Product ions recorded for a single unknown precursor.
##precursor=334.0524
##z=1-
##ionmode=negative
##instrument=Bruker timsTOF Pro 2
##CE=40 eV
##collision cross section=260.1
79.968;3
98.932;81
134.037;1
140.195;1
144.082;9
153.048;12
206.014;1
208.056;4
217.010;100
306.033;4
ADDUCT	[M-H]-
FORMULA	C13H18ClNO5S
SMILES	COC(=O)C(CO)NS(=O)(=O)c1cc(C(C)C)ccc1Cl
